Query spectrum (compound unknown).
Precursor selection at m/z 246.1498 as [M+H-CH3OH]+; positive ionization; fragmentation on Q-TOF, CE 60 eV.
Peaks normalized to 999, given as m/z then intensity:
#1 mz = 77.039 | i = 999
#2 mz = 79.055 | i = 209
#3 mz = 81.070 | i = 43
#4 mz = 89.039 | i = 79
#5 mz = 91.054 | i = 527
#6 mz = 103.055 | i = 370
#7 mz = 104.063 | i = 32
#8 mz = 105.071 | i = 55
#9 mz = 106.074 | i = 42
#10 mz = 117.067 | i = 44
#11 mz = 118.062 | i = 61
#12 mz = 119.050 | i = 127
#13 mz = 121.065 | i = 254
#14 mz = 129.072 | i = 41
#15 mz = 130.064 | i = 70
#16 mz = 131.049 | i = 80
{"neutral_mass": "277.1678", "fragments": "121.065 C8H9O+, 103.055 C8H7+, 91.054 C7H7+, 79.055 C6H7+, 77.039 C6H5+", "diagnostic_ions": "91.054 = benzyl/tropylium; 77.039 = phenyl", "formula": "C16H23NO3", "groups": "amide; alcohol; methoxy; benzene ring", "smiles": "COCc1cccc(CC(=O)NCC2CCCC2O)c1", "name": "N-{[(1R,2S)-2-hydroxycyclopentyl]methyl}-2-[3-(methoxymethyl)phenyl]acetamide"}
